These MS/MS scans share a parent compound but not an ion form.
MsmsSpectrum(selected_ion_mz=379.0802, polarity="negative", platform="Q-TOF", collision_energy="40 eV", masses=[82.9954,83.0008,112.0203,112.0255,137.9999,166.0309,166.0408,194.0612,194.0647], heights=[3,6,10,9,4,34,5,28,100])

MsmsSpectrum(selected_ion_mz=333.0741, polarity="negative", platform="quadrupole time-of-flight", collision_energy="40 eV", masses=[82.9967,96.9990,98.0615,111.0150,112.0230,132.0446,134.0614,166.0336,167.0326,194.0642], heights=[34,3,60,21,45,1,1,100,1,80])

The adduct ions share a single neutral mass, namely 334.0820 from 379.0802 as [M+HCOO]-; 334.0814 from 333.0741 as [M-H]-.
formula: C16H18N2O2S2
fragments: from the [M-H]- precursor, 194.0642 C10H12NOS-, 166.0336 C8H8NOS-, 112.0230 C5H6NS-, 98.0615 C5H8NO-, 82.9967 C4H3S-
smiles: O=C(NCc1ccsc1)C1(C(=O)NCc2ccsc2)CCC1
name: N'1,N1-bis[(thiophen-3-yl)methyl]cyclobutane-1,1-dicarboxamide
